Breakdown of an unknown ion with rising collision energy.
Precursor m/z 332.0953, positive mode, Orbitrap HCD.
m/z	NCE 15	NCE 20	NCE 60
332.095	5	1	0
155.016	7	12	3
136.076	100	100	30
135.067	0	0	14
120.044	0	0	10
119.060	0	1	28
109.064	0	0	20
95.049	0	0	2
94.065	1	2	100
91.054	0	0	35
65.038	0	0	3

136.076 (C8H10NO+) is most intense at low collision energy but is overtaken by 94.065 (C6H8N+) at high collision energy.
adduct	[M+H]+
fragments	155.016 C7H7O2S+, 136.076 C8H10NO+, 135.067 C8H9NO+, 120.044 C7H6NO+, 94.065 C6H8N+, 91.054 C7H7+
formula	C17H17NO4S
smiles	C(C(=O)c1ccc(NC(C)=O)cc1)S(=O)(=O)c1ccc(C)cc1
